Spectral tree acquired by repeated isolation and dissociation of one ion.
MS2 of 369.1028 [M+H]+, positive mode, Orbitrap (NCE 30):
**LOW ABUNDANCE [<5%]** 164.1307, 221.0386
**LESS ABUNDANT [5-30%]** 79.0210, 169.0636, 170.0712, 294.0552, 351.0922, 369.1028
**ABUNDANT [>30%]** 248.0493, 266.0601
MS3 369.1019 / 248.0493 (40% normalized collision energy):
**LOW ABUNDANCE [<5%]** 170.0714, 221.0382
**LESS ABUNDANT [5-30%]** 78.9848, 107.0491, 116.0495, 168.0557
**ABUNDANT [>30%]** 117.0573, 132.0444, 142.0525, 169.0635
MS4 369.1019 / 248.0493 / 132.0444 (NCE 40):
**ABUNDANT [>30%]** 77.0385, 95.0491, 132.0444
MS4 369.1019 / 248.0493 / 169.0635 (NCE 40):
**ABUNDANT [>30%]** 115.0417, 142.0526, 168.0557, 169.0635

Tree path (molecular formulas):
C18H17N4O3S+, minus C7H7NO gives C11H10N3O2S+, minus CH3O2S gives C10H7N3+
FORMULA	C18H16N4O3S
SMILES	CS(=O)(=O)c1ccc(-c2cnc(N)c(C(=O)Nc3ccccc3)n2)cc1
